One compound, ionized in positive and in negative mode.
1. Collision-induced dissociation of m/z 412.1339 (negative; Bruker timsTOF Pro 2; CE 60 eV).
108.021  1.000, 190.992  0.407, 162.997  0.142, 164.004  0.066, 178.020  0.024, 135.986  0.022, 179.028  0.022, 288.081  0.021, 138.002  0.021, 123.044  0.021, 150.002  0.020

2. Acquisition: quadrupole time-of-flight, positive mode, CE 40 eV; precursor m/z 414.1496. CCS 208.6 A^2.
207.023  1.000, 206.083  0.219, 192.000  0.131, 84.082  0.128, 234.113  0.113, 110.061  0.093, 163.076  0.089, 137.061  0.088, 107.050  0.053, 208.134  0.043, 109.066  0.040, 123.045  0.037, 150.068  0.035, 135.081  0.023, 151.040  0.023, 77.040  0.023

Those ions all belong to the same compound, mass 413.1412 from 412.1339 as [M-H]-; 413.1423 from 414.1496 as [M+H]+.
formula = C21H23N3O4S
fragments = from the [M-H]- precursor, 190.992 C8H3N2O2S-, 162.997 C7H3N2OS-
smiles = C1CN(C(=O)Nc2nc3c(OC)cccc3s2)CCC1Oc1ccc(OC)cc1
name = N-(4-methoxy-1,3-benzothiazol-2-yl)-4-(4-methoxyphenoxy)piperidine-1-carboxamide
